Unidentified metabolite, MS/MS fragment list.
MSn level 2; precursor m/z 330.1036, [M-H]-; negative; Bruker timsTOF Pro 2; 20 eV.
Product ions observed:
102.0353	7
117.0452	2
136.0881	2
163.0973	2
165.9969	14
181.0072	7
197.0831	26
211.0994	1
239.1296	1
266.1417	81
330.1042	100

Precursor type [M-H]-; M(neutral) = 330.1036 + 1.0073 = 331.1109 Da.
59 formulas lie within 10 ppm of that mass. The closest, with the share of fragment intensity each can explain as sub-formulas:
C12H18FN5O3S -1.7 ppm, 80%
C15H17N5O2S +1.8 ppm, 96%
C14H21NO6S +5.8 ppm, 92%
Fragment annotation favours C15H17N5O2S, with a +1.8 ppm error and RDBE of 10.
Product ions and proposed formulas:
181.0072 C7H5N2O2S-, loss of C8H11N3
165.9969 C7H4NO2S-, loss of C8H12N4
102.0353 C7H4N-, loss of C8H12N4O2S
Fragmentation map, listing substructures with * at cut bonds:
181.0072 *N(*)S(=O)(=O)c1ccccc1C#N
165.9969 *S(=O)(=O)c1ccccc1C#N
102.0353 *c1ccccc1C#N
Assigned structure O=S(=O)(c1ccccc1C#N)N1CCCC(c2n[nH]c(C)n2)C1; molecular formula C15H17N5O2S.
